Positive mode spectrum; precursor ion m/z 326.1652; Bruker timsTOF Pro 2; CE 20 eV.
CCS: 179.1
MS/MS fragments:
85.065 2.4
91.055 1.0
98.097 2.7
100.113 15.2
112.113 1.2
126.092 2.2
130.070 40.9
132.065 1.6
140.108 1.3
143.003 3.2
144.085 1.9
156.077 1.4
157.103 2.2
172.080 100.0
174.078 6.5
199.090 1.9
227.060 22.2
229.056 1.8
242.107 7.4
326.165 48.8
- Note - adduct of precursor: [M+H]+
- Molecular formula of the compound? C14H23N5O2S
- Please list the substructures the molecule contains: amide, thioether, piperidine
- Structure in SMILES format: C1COCCC1n1nnnc1SCC(=O)N1CCCC(C)C1
